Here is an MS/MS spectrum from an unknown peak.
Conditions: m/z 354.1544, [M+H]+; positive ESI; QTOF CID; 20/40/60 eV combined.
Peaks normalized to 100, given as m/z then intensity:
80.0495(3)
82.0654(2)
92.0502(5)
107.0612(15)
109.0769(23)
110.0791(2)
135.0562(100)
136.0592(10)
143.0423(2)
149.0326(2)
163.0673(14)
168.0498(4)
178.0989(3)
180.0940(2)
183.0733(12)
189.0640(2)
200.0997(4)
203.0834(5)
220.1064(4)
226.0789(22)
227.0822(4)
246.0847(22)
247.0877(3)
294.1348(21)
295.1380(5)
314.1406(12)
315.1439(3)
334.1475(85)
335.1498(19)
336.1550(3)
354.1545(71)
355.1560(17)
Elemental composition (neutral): C16H18F3N5O. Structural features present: urea; pyridine; imidazole; trifluoromethyl. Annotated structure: Cc1ccncc1NC(=O)NCC1CCc2nc(C(F)(F)F)cn2C1.
